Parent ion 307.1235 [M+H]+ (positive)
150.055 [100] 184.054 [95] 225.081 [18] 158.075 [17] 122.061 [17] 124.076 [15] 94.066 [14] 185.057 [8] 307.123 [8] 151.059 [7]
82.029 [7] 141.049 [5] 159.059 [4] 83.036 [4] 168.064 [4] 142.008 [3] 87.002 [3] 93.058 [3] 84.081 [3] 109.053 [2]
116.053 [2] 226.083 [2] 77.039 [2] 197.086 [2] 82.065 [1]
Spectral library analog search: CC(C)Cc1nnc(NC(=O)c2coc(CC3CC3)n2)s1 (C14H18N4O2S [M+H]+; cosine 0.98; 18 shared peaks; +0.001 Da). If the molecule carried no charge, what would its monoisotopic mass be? 306.1150. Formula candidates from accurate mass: C11H16F6N2O (-1.5 ppm), C14H18N4O2S (+3.8 ppm), C11H16F2N4O4 (+7.4 ppm), C10H22Cl2F2N4 (-8.9 ppm); 44 CHNOPSFCl formulas within 10 ppm. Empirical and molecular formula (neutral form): C14H18N4O2S. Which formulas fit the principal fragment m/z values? 225.081 C9H13N4OS+, 184.054 C7H10N3OS+, 158.075 C6H12N3S+, 150.055 C8H8NO2+, 124.076 C7H10NO+, 122.061 C7H8NO+, 94.066 C6H8N+, 82.029 C4H4NO+. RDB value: 8. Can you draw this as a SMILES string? CCCCc1nnc(NC(=O)c2coc(CC3CC3)n2)s1. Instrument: Bruker timsTOF Pro 2. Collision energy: 40 eV. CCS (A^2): 178.3.
